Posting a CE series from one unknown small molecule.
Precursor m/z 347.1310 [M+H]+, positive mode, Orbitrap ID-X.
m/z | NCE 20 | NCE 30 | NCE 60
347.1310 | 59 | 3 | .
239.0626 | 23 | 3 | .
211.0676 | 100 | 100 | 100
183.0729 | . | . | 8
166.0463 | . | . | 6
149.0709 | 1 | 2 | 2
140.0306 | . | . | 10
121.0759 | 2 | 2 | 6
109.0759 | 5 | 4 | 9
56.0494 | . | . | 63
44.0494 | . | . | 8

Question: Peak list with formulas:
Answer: 239.0626 C11H9F2N2O2+; 211.0676 C10H9F2N2O+; 56.0494 C3H6N+
Question: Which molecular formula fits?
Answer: C17H16F2N4O2
Question: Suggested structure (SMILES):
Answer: Cc1ccnc(NC(=O)CN2CCN(c3ccc(F)c(F)c3)C2=O)c1
